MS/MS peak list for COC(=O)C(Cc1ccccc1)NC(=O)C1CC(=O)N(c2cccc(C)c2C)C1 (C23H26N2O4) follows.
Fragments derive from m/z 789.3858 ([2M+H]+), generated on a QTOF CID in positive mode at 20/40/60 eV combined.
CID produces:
[134.0970,34]
[202.0854,4]
[262.1087,9]
[335.1772,6]
[395.1957,100]
Collision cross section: 284.4
